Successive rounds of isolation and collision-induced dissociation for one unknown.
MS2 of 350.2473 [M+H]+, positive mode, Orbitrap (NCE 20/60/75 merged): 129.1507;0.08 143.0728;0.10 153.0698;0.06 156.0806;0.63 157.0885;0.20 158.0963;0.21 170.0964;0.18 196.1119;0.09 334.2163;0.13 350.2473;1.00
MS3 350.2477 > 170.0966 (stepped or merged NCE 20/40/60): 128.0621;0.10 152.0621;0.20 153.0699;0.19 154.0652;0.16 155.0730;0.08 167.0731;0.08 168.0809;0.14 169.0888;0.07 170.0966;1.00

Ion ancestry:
C24H32NO+ -(C12H20O)-> C12H12N+
Question: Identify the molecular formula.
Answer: C24H31NO
Question: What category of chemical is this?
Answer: Androstane steroids
Question: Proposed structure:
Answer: CC12CCC(O)CC1=CCC1C2CCC2(C)C(c3cccnc3)=CCC12
Question: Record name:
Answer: Abiraterone
